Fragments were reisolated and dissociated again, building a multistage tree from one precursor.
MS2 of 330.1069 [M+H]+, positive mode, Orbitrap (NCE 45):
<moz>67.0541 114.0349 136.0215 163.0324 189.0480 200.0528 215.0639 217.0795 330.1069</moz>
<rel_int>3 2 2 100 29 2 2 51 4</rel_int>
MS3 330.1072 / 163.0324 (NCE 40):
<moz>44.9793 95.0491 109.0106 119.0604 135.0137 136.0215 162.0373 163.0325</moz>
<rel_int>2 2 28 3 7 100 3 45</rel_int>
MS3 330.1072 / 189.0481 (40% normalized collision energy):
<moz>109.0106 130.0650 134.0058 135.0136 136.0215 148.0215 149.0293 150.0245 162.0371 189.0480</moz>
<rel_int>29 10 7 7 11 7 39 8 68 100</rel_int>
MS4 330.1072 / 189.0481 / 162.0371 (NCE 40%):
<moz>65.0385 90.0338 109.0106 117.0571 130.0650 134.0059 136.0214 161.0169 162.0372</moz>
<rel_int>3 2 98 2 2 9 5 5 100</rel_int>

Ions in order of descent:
C17H17FN3OS+, minus C9H10FNO gives C8H7N2S+
C17H17FN3OS+, minus C7H8FNO gives C10H9N2S+, minus CHN gives C9H8NS+
formula	C17H16FN3OS
smiles	Fc1ccc(OCC2CCN(c3nc4ccccc4s3)C2)nc1
name	2-(3-{[(5-fluoropyridin-2-yl)oxy]methyl}pyrrolidin-1-yl)-1,3-benzothiazole
